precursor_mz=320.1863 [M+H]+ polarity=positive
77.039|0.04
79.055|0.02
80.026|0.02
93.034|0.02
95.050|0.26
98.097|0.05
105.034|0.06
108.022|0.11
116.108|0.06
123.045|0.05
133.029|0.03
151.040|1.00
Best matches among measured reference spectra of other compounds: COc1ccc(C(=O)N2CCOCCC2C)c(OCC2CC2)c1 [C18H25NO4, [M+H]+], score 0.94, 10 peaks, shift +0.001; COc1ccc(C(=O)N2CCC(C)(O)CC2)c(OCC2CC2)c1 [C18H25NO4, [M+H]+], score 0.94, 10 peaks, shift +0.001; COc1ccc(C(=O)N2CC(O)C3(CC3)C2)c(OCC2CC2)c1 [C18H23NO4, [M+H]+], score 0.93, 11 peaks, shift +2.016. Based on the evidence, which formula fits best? C18H25NO4. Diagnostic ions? 105.034 = benzoyl; 77.039 = phenyl. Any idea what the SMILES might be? COc1ccc(C(=O)N2CCC(CO)CC2)c(OCC2CC2)c1. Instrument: Bruker timsTOF Pro 2. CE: 60 eV. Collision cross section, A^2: 179.1.
